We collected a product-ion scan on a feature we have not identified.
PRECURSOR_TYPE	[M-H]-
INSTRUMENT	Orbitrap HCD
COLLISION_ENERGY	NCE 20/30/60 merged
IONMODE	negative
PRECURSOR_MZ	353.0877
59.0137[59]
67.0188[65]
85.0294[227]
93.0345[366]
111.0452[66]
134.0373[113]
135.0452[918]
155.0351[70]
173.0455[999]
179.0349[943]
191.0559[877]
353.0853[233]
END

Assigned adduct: [M-H]-. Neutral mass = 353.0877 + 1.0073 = 354.0950 Da.
There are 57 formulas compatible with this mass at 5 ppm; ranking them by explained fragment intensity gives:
C10H11FN10O4 +0.3 ppm, 100%
C16H18O9 -0.3 ppm, 100%
C14H20F2O6S +0.3 ppm, 100%
C12H14F4N4O4 -0.4 ppm, 100%
Parsimony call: C16H18O9 (-0.3 ppm, RDBE 8) beats C10H11FN10O4, which covers the fragments equally but needs more heteroatom kinds.
Main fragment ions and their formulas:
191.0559 C7H11O6-, loss of a caffeoyl unit (C9H6O3); quinate
179.0349 C9H7O4-, loss of C7H10O5; caffeate
173.0455 C7H9O5-, loss of C9H8O4
155.0351 C7H7O4-, loss of C9H10O5
135.0452 C8H7O2-, loss of C8H10O7
134.0373 C8H6O2-, loss of C8H11O7
111.0452 C6H7O2-, loss of C10H10O7
93.0345 C6H5O-, loss of C10H12O8
85.0294 C4H5O2-, loss of C12H12O7
These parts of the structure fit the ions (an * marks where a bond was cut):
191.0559 *OC1C(O)CC(O)(C(=O)O)CC1O
179.0349 *OC(=O)C=Cc1ccc(O)c(O)c1
173.0455 *C1C(O)CC(O)(C(=O)O)CC1O
135.0452 *C=Cc1ccc(O)c(O)c1
Result: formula C16H18O9, SMILES C1C(O)C(OC(=O)C=Cc2ccc(O)c(O)c2)C(O)CC1(O)C(=O)O
Metabolite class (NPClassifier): Shikimates and Phenylpropanoids; Phenylpropanoids (C6-C3); Cinnamic acids and derivatives
